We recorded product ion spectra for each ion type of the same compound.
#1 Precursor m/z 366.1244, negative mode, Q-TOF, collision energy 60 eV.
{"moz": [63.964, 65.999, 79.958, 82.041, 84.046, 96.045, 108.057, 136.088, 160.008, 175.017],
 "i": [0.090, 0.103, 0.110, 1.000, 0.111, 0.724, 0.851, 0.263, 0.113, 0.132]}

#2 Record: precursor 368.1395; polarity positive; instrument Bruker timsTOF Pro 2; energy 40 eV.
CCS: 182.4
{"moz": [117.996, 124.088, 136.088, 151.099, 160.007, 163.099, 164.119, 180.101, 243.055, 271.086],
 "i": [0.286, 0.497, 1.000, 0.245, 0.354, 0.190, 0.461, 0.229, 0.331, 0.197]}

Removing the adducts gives 367.1317 from 366.1244 as [M-H]-, 367.1322 from 368.1395 as [M+H]+.
1. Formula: C15H21N5O4S
2. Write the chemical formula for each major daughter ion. from the [M-H]- precursor, 175.017 C5H7N2O3S-, 136.088 C7H10N3-, 108.057 C5H6N3-, 96.045 C5H6NO-, 82.041 C3H4N3-
3. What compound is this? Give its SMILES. CCn1nccc1N1CCCC(NS(=O)(=O)c2c(C)noc2C)C1=O
